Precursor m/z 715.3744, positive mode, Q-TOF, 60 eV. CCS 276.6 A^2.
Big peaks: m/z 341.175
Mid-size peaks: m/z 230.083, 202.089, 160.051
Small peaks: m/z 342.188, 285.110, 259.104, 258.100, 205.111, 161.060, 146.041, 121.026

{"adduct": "[2M+Na]+", "formula": "C17H23FN6O", "smiles": "C(C)(C)(C)c1nnnn1CC(=O)N1CCN(c2ccccc2F)CC1", "name": "2-(5-tert-butyl-1H-1,2,3,4-tetrazol-1-yl)-1-[4-(2-fluorophenyl)piperazin-1-yl]ethan-1-one"}
